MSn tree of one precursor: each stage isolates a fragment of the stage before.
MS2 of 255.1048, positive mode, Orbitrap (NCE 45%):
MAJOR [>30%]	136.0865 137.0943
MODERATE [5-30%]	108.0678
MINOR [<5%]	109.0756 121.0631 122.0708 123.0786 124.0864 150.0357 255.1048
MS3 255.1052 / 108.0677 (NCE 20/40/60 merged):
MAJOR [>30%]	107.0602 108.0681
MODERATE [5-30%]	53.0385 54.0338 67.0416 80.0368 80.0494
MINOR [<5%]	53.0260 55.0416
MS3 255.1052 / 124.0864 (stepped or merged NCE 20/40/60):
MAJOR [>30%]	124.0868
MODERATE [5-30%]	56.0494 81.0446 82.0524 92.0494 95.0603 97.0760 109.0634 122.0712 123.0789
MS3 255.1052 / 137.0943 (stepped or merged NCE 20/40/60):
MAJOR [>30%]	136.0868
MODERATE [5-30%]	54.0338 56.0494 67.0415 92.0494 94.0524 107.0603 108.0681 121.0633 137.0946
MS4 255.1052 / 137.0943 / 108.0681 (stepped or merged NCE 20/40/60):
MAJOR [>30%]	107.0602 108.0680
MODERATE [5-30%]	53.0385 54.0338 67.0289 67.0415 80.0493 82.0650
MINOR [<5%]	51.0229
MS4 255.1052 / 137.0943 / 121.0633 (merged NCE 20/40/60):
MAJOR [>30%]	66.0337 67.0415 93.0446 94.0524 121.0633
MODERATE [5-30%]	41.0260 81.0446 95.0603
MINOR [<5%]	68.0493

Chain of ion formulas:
C11H13F2N4O+, minus C5H5F2N2O gives C6H8N2+
C11H13F2N4O+, minus C5H3F2NO gives C6H10N3+
C11H13F2N4O+, minus C4H2F2NO gives C7H11N3+, minus CH3N gives C6H8N2+
C11H13F2N4O+, minus C4H2F2NO gives C7H11N3+, minus CH4 gives C6H7N3+
So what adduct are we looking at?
[M+H]+
Which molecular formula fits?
C11H12F2N4O
Molecular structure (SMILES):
c1c(CC)ncnc1NCc1cc(C(F)F)on1
